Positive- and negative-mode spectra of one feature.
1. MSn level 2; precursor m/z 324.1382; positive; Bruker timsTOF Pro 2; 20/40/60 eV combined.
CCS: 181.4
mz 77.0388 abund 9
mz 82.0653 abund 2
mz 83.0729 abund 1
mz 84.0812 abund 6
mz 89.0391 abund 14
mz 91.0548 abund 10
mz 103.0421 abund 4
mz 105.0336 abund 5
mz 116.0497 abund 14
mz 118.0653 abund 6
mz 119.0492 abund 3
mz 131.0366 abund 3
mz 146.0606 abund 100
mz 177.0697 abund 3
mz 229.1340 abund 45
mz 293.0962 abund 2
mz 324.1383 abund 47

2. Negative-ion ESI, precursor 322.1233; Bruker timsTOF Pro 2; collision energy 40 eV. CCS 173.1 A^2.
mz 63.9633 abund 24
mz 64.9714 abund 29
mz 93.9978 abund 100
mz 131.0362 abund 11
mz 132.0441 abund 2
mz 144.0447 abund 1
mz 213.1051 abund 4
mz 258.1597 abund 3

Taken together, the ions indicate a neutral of 323.1309 from 324.1382 as [M+H]+; 323.1306 from 322.1233 as [M-H]-.
MolecularFormula: C15H21N3O3S. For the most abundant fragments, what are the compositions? from the [M-H]- precursor, 213.1051 C10H17N2OS-; 131.0362 C8H5NO-; 93.9978 CH4NO2S-; 64.9714 HO2S-; 63.9633 O2S-. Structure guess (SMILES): CNS(=O)(=O)C1CCCN(Cc2ccc(C#N)c(OC)c2)C1.
